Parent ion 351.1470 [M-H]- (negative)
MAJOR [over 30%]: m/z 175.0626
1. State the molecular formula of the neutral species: C19H20N4O3
2. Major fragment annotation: 175.0626 C8H7N4O-
3. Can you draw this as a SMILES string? CCC(CNC(=O)c1ccc2c(c1)nnn2C)(C(=O)O)c1ccccc1
4. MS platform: Bruker timsTOF Pro 2
5. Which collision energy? 20 eV
6. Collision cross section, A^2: 189.2
